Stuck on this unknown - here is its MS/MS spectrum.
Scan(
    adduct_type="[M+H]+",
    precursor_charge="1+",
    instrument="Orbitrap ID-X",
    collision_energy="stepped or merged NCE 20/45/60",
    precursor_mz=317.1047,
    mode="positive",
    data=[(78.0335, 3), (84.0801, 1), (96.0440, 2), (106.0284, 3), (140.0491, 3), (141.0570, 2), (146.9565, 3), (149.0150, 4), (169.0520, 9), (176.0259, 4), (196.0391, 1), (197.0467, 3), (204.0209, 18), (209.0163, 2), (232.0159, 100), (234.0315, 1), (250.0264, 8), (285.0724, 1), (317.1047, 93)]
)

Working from [M+H]+: M = 317.1047 - 1.0073 = 316.0974 Da.
Candidates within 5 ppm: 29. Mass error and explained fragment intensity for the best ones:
C16H17N2O3P -0.8 ppm, 91%
C17H17ClN2O2 -1.4 ppm, 91%
C8H19ClFN6O2P -1.7 ppm, 80%
C10H16F4N4OS -2.1 ppm, 76%
C12H14F2N4O4 -2.8 ppm, 87%
C16H17N2O3P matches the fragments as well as C17H17ClN2O2; still, the formula is C17H17ClN2O2 (-1.4 ppm, RDBE 10).
Identify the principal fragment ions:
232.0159 C12H7ClNO2+, loss of piperidine (C5H11N)
204.0209 C11H7ClNO+, loss of C6H11NO
176.0259 C10H7ClN+, loss of C7H11NO2
140.0491 C10H6N+, loss of C7H12ClNO2
106.0284 C6H4NO+, loss of C11H14ClNO
78.0335 C5H4N+, loss of C12H14ClNO2
With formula C17H17ClN2O2, the structure that explains the spectrum is O=C(c1cccnc1Oc1ccccc1Cl)N1CCCCC1.
